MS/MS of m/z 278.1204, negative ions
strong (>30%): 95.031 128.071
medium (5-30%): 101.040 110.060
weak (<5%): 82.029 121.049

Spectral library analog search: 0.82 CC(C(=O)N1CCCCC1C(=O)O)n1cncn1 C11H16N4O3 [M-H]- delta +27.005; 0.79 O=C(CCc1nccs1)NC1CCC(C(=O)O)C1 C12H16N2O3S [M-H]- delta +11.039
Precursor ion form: [M-H]-
Possible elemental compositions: C15H18FNO3 (+2.2 ppm), C10H22ClN5S (-2.8 ppm), C12H22FNO3S (-9.9 ppm); 18 CHNOPSFCl formulas within 10 ppm
Predicted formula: C15H18FNO3
For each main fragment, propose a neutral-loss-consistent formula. 128.071 C6H10NO2-; 110.060 C6H8NO-; 95.031 C6H4F-
Propose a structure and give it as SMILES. O=C(CCc1ccc(F)cc1)NC1CCC(C(=O)O)C1
Compound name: 3-[3-(4-fluorophenyl)propanamido]cyclopentane-1-carboxylic acid
Instrument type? Bruker timsTOF Pro 2
Energy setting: 60 eV
Collision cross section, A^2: 166.2
